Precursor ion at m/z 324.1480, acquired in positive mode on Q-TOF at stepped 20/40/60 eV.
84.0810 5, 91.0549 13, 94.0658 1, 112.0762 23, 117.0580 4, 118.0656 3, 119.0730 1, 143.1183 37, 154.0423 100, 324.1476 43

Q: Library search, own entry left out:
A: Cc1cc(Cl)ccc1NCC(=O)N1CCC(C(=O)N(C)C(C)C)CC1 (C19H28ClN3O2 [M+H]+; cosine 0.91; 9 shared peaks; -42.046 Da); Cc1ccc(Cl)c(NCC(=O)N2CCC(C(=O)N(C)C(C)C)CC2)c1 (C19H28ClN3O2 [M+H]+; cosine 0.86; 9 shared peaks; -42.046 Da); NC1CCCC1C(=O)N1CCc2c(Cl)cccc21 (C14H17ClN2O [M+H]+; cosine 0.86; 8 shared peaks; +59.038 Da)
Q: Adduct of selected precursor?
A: [M+H]+
Q: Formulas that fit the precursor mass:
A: C16H22ClN3O2 (+2.1 ppm), C14H27ClNO3P (-3.0 ppm), C14H18FN5O3 (+4.2 ppm), C22H17N3 (-4.7 ppm), C13H23ClF5N (-9.9 ppm); 36 CHNOPSFCl formulas within 10 ppm
Q: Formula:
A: C16H22ClN3O2
Q: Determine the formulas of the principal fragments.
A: 154.0423 C8H9ClN+; 143.1183 C7H15N2O+; 112.0762 C6H10NO+
Q: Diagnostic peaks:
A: 84.0810 = tetrahydropyridinium (piperidine type)
Q: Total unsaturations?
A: 7
Q: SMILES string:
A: CNC(=O)C1CCN(C(=O)CNc2c(C)cccc2Cl)CC1
Q: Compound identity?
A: 1-{2-[(2-chloro-6-methylphenyl)amino]acetyl}-N-methylpiperidine-4-carboxamide
